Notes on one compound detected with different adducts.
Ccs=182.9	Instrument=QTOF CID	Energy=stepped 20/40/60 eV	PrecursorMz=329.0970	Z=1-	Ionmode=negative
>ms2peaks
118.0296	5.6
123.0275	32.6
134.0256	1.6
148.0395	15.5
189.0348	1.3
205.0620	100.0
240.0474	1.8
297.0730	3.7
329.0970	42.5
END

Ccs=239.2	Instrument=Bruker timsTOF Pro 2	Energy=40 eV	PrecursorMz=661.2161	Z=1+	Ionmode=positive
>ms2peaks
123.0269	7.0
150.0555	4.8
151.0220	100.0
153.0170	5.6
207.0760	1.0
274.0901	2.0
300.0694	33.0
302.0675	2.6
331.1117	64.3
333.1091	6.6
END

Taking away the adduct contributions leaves 330.1043 from 329.0970 as [M-H]-; 330.1044 from 661.2161 as [2M+H]+.
1. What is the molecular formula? C17H18N2O3S
2. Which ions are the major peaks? from the [M-H]- precursor, 297.0730 C16H13N2O2S-, 205.0620 C10H9N2O3-, 148.0395 C8H6NO2-, 123.0275 C7H7S-, 118.0296 C7H4NO-
3. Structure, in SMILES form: c1(OC)ccc(C(=O)NC)cc1NC(=O)c1sccc1C1CC1
